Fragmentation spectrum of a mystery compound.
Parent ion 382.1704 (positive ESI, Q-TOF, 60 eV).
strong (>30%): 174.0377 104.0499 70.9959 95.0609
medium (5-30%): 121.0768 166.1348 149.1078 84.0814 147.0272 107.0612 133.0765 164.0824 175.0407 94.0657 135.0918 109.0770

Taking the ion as [M+H]+, the neutral mass is 382.1704 - 1.0073 = 381.1631 Da.
Formula: C20H23N5OS, +2.1 ppm, RDBE 12 (one of 78 candidates at 10 ppm).
Product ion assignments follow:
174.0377 C10H8NS+, loss of C10H16N4O
166.1348 C9H16N3+, loss of C11H8N2OS
149.1078 C9H13N2+, loss of C11H11N3OS
121.0768 C7H9N2+, loss of C13H15N3OS
104.0499 C7H6N+, loss of C13H18N4OS
95.0609 C5H7N2+, loss of C15H17N3OS
84.0814 C5H10N+, loss of C15H14N4OS; tetrahydropyridinium (piperidine type)
Parts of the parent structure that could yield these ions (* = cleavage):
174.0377 *Cc1csc(-c2ccccc2)n1
166.1348 *N1CCC(c2ccnn2C)CC1
149.1078 *CCC(CC*)c1ccnn1C
95.0609 *C(*)c1ccnn1C
The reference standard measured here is 4-(1-methyl-1H-pyrazol-5-yl)-N-[(2-phenyl-1,3-thiazol-4-yl)methyl]piperidine-1-carboxamide, C20H23N5OS, Cn1nccc1C1CCN(C(=O)NCc2csc(-c3ccccc3)n2)CC1.
